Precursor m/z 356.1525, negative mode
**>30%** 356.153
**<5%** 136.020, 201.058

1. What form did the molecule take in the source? [M-H]-
2. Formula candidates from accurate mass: C18H20FN5O2 (-0.9 ppm), C21H19N5O (+2.3 ppm), C13H29ClN3O4P (+3.8 ppm), C13H23N7O3S (+4.1 ppm); 27 CHNOPSFCl formulas within 5 ppm
3. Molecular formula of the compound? C18H20FN5O2
4. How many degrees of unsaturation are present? 11
5. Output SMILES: N#Cc1c(F)cccc1-n1ccc(NC(=O)N2CCC(CCO)CC2)n1
6. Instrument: Orbitrap ID-X
7. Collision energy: NCE 20%
